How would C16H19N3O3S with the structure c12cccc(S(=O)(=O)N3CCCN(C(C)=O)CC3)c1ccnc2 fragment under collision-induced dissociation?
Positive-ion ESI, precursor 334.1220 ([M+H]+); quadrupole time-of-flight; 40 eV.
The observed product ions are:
strong (>30%): 99.092 [C5H11N2+] 129.058 [C9H7N+] 292.112 [C14H18N3O2S+]
medium (5-30%): 128.050 [C9H6N+] 130.066 [C9H8N+] 146.061 192.012 [C9H6NO2S+] 194.028 [C9H8NO2S+] 235.055 [C11H11N2O2S+] 264.081 [C12H14N3O2S+]
weak (<5%): 82.065 [C5H8N+] 85.077 [C4H9N2+] 98.084 [C5H10N2+] 144.045 145.053 221.039 [C10H9N2O2S+]
CCS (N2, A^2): 166.7
